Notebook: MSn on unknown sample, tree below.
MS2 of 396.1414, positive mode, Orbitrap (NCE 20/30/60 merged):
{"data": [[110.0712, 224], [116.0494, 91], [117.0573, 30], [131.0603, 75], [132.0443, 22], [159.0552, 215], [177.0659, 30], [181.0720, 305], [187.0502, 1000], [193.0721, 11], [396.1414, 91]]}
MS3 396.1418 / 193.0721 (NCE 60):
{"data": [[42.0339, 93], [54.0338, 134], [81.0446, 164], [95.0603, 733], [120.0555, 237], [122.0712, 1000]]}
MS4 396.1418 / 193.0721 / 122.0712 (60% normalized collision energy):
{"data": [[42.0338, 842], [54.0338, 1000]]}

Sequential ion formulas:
C18H18N7O4+, minus C10H9N3O2 gives C8H9N4O2+, minus C2HNO2 gives C6H8N3+
adduct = [M+H]+
formula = C18H17N7O4
smiles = O=C(NCC1(c2nccn2C)NC(=O)NC1=O)c1ccc(-n2cc[nH]c2=O)cc1
